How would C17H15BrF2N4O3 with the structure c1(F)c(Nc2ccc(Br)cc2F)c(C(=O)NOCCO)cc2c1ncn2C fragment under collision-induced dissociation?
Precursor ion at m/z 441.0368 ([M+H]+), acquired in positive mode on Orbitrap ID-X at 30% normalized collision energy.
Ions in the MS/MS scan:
165.0697 100
180.0568 24 C8H7FN3O+
187.9507 18 C6H4BrFN+
285.0710 76
312.0010 12
360.0016 4
363.9873 7
379.0000 32 C15H10BrF2N4O+
441.0358 12 C17H16BrF2N4O3+
